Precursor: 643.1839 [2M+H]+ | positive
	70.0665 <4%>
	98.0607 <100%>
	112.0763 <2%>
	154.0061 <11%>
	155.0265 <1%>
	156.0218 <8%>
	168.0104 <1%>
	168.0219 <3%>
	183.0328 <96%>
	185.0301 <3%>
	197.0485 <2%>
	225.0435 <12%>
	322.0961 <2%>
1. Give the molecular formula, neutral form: C15H16ClN3O3
2. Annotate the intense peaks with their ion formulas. 183.0328 C8H8ClN2O+, 98.0607 C5H8NO+, 70.0665 C4H8N+
3. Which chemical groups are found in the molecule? lactam, methoxy, benzene ring, aryl chloride
4. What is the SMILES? COc1c(Cl)cccc1-c1noc(CC2CCCC(=O)N2)n1
5. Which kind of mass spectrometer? Bruker timsTOF Pro 2
6. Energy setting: 60 eV
7. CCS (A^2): 225.2
